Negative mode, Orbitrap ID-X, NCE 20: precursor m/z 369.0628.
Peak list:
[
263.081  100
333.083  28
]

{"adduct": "[M+Cl]-", "candidate_formulas": "C17H13F3N2O2 (+1.5 ppm), C13H15N6O3P (-2.8 ppm), C9H17F3N4O4S (+3.4 ppm); 50 CHNOPSFCl formulas within 5 ppm", "formula": "C17H13F3N2O2", "smiles": "N#Cc1cccc(C(=O)NCC(O)(c2ccccc2)C(F)(F)F)c1"}
